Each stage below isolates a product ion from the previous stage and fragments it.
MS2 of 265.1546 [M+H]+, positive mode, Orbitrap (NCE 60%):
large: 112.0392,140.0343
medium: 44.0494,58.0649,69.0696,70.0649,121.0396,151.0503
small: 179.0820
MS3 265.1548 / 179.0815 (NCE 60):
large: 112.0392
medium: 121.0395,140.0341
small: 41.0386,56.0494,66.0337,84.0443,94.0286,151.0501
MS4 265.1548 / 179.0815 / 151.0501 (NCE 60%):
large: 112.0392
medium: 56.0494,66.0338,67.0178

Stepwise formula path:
C14H21N2O3+, minus C5H10O gives C9H11N2O2+, minus C2H4 gives C7H7N2O2+
Which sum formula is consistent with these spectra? C14H20N2O3. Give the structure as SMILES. CC(C)C1CN(C(=O)c2ncccc2O)CCCO1.
